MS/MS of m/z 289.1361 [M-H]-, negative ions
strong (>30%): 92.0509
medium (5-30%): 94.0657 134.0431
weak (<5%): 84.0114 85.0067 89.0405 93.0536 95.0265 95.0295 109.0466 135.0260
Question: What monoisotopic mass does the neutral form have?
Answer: 290.1431
Question: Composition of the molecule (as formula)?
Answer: C16H19FN2O2
Question: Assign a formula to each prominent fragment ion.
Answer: 134.0431 C8H5FN-, 109.0466 C7H6F-, 94.0657 C6H8N-, 92.0509 C6H6N-
Question: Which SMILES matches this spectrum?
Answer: c1cc(CC(CO)NC(=O)C2(C#N)CCCC2)ccc1F
Question: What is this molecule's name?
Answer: 1-cyano-N-[1-(4-fluorophenyl)-3-hydroxypropan-2-yl]cyclopentane-1-carboxamide
Question: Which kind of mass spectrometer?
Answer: Bruker timsTOF Pro 2
Question: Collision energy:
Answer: 60 eV
Question: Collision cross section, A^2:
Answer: 168.7
